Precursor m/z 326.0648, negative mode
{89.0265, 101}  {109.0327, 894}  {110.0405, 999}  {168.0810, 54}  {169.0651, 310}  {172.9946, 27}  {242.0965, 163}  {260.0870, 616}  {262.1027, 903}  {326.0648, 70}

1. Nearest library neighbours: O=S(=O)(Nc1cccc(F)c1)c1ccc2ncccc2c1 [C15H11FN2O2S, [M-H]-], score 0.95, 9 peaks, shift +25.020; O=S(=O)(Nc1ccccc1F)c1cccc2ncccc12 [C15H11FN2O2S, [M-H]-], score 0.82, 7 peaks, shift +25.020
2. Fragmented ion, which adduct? [M-H]-
3. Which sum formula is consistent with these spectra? C18H14FNO2S
4. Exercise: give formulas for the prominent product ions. 110.0405 C6H5FN-; 89.0265 C6H3N-
5. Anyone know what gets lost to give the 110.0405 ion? C12H8O2S
6. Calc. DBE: 12
7. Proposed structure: O=S(=O)(Nc1cccc(F)c1)c1ccc(-c2ccccc2)cc1
8. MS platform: Orbitrap ID-X
9. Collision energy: NCE 60
